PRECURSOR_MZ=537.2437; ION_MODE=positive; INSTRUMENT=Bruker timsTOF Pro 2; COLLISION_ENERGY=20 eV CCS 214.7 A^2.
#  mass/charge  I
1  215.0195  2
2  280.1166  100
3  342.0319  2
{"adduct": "[2M+Na]+", "neutral_mass": "257.1263", "formula": "C12H19NO5"}
